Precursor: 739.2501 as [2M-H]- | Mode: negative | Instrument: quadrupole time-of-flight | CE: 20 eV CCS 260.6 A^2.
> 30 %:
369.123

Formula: C17H23ClN2O5
Fragments: 369.123 C17H22ClN2O5-
Rdbe: 7
